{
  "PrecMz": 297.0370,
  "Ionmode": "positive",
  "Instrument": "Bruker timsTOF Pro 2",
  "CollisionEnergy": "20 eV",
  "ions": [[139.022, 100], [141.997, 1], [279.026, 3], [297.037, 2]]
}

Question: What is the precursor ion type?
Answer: [M+H]+
Question: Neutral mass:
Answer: 296.0289
Question: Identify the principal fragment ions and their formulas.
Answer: 139.022 C7H7OS+
Question: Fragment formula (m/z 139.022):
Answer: C7H7OS+
Question: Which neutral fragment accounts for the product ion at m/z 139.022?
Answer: C5H6N2O2S
Question: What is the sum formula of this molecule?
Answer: C12H12N2O3S2
Question: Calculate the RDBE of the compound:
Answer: 8
Question: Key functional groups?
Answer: carboxylic acid; amide; thiophene; thiazole
Question: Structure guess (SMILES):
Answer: CCc1ccc(C(=O)NCc2nc(C(=O)O)cs2)s1
